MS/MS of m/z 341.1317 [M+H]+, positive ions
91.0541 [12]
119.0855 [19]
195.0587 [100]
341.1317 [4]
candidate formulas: C19H20N2O2S (-0.4 ppm), C13H19F3N2O5 (-0.5 ppm), C18H22ClFO3 (+0.8 ppm), C10H20F4N2O6 (-3.9 ppm); 33 CHNOPSFCl formulas within 5 ppm
formula: C19H20N2O2S
fragments: 195.0587 C9H11N2OS+; 119.0855 C9H11+; 91.0541 C7H7+
diagnostic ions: 91.0541 = benzyl/tropylium
smiles: c1(OCC)ccc2nc(NC(=O)C(CC)c3ccccc3)sc2c1
instrument: Orbitrap ID-X
collision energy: NCE 30%
